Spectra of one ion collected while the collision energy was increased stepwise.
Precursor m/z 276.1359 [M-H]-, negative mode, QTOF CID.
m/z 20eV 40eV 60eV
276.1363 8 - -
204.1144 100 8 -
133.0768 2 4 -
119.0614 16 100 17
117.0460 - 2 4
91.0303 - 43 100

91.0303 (C5H3N2-) becomes the base peak at high energy, while 204.1144 (C11H14N3O-) holds that role at low energy.
Question: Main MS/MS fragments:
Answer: 204.1144 C11H14N3O-, 119.0614 C7H7N2-, 91.0303 C5H3N2-
Question: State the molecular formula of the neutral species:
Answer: C14H19N3O3
Question: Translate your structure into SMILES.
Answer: CC(C)N(CCC(=O)O)C(=O)c1ccnc(C2CC2)n1
Question: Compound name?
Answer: 3-[1-(2-cyclopropylpyrimidin-4-yl)-N-(propan-2-yl)formamido]propanoic acid
